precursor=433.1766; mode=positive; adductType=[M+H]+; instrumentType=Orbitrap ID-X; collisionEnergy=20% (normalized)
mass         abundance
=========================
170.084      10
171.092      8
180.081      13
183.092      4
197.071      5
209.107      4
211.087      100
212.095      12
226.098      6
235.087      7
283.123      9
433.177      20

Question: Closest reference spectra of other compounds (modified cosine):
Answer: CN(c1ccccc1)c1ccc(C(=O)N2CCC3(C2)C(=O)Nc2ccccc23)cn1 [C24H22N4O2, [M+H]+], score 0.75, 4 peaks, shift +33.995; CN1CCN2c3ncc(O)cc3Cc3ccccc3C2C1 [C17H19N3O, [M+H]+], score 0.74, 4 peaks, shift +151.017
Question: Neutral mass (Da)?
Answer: 432.1699
Question: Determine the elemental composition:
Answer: C26H20N6O
Question: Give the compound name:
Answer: IWP-O1
Question: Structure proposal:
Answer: O=C(Cn1nnc(-c2ccncc2)c1-c1ccccc1)Nc1ccc(-c2ccccc2)cn1
